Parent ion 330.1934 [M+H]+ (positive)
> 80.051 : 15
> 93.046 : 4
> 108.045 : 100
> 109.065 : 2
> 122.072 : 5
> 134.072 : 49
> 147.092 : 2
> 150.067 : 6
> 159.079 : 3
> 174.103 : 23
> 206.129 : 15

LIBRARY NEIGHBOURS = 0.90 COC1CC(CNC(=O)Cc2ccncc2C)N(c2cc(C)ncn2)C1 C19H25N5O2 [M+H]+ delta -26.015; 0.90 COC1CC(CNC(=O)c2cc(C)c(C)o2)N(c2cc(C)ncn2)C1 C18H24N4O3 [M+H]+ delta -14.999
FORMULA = C17H23N5O2
SMILES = COC1CC(CNC(=O)c2c[nH]cc2C)N(c2cc(C)ncn2)C1
INSTRUMENT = Bruker timsTOF Pro 2
COLLISION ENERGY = 60 eV
CCS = 179.4
